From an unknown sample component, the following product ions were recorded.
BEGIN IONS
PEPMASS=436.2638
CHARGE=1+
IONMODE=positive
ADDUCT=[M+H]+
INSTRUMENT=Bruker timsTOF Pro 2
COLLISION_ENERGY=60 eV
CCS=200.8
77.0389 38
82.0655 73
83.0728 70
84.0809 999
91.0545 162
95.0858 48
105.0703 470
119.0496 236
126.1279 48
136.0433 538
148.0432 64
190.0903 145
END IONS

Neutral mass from [M+H]+: 436.2638 - 1.0073 = 435.2565 Da.
Formula: C23H37N3O3S, +2.2 ppm, RDBE 7 (one of 64 candidates at 10 ppm).
Interpretation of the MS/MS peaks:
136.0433 C4H10NO2S+, loss of C19H28N2O
119.0496 C8H7O+, loss of C15H31N3O2S
105.0703 C8H9+, loss of C15H29N3O3S
91.0545 C7H7+, loss of C16H31N3O3S
84.0809 C5H10N+, loss of C18H28N2O3S; tetrahydropyridinium (piperidine type)
Substructure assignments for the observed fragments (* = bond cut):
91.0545 *c1ccccc1C
84.0809 *C1CCN(*)CC1
Correct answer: CCCS(=O)(=O)N1CCC(NC(=O)NCC2(c3ccccc3C)CCCCC2)CC1 with formula C23H37N3O3S
